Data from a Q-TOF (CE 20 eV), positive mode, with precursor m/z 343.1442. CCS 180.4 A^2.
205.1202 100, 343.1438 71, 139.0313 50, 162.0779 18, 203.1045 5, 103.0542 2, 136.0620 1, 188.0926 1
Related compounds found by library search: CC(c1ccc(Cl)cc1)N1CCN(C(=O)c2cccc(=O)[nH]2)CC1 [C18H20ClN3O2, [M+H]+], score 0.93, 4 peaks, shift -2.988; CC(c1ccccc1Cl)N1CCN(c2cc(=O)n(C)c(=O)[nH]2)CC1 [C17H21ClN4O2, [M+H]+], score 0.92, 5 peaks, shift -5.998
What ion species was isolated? [M+H]+
So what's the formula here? C17H19ClN6
SMILES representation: CC(c1ccccc1Cl)N1CCN(c2ncnc3nc[nH]c23)CC1
